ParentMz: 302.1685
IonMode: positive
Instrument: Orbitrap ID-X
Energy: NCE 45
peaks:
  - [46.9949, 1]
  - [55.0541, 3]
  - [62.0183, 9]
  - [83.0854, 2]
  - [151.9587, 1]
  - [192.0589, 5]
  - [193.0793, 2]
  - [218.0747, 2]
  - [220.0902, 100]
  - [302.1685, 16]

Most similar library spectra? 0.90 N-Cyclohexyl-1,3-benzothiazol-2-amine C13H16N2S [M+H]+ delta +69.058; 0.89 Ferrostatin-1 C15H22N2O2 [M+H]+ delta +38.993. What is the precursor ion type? [M+H]+. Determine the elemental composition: C17H23N3S. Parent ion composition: C17H24N3S+. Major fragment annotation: 220.0902 C11H14N3S+; 192.0589 C9H10N3S+. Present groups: thiophene; pyrimidine. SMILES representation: CN(c1ncnc2sc3c(c12)CCCC3)C1CCCCC1. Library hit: GNF-Pf-4654.
